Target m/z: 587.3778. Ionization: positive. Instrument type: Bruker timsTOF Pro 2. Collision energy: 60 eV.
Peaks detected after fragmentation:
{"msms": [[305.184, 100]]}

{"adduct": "[2M+Na]+", "formula": "C15H26N2O3", "fragments": "305.184 C15H26N2NaO3+"}
